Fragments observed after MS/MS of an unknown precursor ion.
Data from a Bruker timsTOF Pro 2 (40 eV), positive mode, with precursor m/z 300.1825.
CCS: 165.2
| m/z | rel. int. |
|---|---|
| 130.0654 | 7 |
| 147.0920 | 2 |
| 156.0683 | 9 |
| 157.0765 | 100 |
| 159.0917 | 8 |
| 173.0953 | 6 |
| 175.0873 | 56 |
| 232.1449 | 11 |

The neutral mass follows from [M+H]+ as 300.1825 - 1.0073 = 299.1752 Da.
With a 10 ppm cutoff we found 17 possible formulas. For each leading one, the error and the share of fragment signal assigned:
C8H23ClFN9 +1.1 ppm, 29%
C13H22FN5O2 -1.8 ppm, 6%
C16H21N5O +2.0 ppm, 100%
C9H26N5O4P +10.0 ppm, 38%
Final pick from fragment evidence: C16H21N5O, at +2.0 ppm, RDBE 9.
Annotated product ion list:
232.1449 C13H18N3O+, loss of C3H4N2
175.0873 C10H11N2O+, loss of C6H11N3
159.0917 C10H11N2+, loss of C6H11N3O
157.0765 C10H9N2+, loss of C6H13N3O
156.0683 C10H8N2+, loss of C6H14N3O
130.0654 C9H8N+, loss of C7H14N4O
Proposed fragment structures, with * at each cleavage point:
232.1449 *CCCNC(=O)c1cccnc1N1CCCC1
175.0873 *C(=O)c1cccnc1N1CCCC1
Everything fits O=C(NCCCn1ccnc1)c1cccnc1N1CCCC1, a C16H21N5O molecule.
